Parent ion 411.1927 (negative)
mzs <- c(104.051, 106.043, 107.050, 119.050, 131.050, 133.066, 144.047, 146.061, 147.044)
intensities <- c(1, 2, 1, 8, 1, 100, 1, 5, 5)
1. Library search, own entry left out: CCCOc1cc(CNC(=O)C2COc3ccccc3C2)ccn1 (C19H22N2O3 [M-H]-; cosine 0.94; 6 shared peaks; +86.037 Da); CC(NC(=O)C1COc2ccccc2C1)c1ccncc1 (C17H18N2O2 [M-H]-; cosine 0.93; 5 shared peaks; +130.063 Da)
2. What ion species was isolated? [M+HCOO]-
3. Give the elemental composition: C22H26N2O3
4. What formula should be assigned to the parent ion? C23H27N2O5-
5. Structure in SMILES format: CCC(C)NC(=O)c1cccc(CNC(=O)C2COc3ccccc3C2)c1
6. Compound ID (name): N-({3-[(butan-2-yl)carbamoyl]phenyl}methyl)-3,4-dihydro-2H-1-benzopyran-3-carboxamide
7. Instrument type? Bruker timsTOF Pro 2
8. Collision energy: 60 eV
9. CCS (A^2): 202.5
